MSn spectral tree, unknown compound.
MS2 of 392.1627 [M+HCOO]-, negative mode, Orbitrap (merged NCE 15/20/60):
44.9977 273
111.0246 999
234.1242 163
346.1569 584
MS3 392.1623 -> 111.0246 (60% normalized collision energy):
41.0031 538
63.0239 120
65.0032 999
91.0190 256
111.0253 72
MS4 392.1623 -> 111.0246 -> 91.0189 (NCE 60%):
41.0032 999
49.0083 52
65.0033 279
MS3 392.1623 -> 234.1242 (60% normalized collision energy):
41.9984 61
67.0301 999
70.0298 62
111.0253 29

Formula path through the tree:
C19H23FN3O5- -(C13H19N3O4)-> C6H4FO- -(FH)-> C6H3O-
C19H23FN3O5- -(C7H7FO3)-> C12H16N3O2-
State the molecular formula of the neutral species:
C18H22FN3O3
Which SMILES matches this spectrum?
C(=O)(CCOc1ccccc1F)NC1CC(Cn2ccnc2)CC1O
